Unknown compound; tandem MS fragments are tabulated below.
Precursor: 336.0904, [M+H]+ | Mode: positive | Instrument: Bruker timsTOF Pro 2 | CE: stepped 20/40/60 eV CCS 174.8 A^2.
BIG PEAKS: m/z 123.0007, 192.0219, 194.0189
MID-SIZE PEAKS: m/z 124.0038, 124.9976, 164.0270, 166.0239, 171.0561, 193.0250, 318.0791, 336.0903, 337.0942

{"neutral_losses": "H2O (water) to 318.0791", "formula": "C19H14ClN3O", "smiles": "Cn1c(C(=O)Nc2cccc3cccnc23)c(Cl)c2ccccc21", "name": "3-chloro-1-methyl-N-(quinolin-8-yl)-1H-indole-2-carboxamide"}
